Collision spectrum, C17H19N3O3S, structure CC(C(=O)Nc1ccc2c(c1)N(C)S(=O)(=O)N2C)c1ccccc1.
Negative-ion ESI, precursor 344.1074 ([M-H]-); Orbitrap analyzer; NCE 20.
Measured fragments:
146.0718|2 [C8H8N3-] / 162.0666|14 / 172.0510|3 / 174.0664|5 [C9H8N3O-] / 280.1448|100 [C17H18N3O-]
